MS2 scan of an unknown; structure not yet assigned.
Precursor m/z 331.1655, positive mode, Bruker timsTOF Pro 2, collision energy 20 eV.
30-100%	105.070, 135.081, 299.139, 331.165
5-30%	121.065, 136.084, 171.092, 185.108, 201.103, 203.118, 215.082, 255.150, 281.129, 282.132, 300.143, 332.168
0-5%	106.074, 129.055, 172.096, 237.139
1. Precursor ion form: [M+H]+
2. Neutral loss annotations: CH4O (methanol) to 299.139
3. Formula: C18H22N2O4
4. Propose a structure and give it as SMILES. COCc1cccc(Cn2cc(C3OCCCC3C(=O)O)cn2)c1
